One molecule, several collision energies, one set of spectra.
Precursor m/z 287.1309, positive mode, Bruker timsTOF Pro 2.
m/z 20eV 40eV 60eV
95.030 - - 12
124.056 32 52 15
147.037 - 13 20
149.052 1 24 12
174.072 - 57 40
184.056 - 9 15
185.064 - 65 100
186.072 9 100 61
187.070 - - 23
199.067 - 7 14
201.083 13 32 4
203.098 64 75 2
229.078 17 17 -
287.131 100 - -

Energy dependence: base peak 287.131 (C15H16FN4O+) at low CE -> 185.064 (C12H8FN+) at high CE.
Adduct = [M+H]+
Fragments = 229.078 C13H10FN2O+; 203.098 C12H12FN2+; 201.083 C12H10FN2+; 186.072 C12H9FN+; 185.064 C12H8FN+; 184.056 C12H7FN+; 174.072 C11H9FN+; 149.052 C8H6FN2+
Formula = C15H15FN4O
Smiles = Cc1noc(C2CCN(c3cccc(F)c3C#N)CC2)n1
